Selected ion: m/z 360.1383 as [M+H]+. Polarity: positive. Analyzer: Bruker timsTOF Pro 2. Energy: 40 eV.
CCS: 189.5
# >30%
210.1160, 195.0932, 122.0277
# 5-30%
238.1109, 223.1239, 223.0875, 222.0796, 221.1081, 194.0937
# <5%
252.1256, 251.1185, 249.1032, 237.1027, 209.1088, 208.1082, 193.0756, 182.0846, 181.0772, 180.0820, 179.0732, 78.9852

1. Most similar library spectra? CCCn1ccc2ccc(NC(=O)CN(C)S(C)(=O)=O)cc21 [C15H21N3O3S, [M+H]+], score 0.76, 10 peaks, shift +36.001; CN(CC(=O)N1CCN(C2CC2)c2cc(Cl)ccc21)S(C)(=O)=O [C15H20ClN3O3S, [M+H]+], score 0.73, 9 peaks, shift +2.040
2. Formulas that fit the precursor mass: C18H21N3O3S (+1.8 ppm), C13H27FNO5PS (-5.9 ppm), C18H18FN3O4 (+8.0 ppm); 80 CHNOPSFCl formulas within 10 ppm
3. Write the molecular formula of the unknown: C18H21N3O3S
4. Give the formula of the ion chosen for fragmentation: C18H22N3O3S+
5. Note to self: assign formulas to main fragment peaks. 223.1239 C15H15N2+, 195.0932 C13H11N2+, 122.0277 C3H8NO2S+
6. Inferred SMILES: CCn1c2ccccc2c2cc(NC(=O)CN(C)S(C)(=O)=O)ccc21
7. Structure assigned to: N-(9-ethyl-9H-carbazol-3-yl)-2-(N-methylmethanesulfonamido)acetamide
